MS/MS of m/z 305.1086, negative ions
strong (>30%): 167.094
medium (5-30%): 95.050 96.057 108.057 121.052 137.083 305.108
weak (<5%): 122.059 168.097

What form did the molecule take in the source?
[M-H]-
Exact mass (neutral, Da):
306.1150
Which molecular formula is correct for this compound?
C14H18N4O2S
Unsaturation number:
8
Resolved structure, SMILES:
Cc1n[nH]c(C2CN(C(=O)CCc3cccs3)CCO2)n1
Instrument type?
Bruker timsTOF Pro 2
Which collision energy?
stepped 20/40/60 eV
CCS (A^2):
172.0
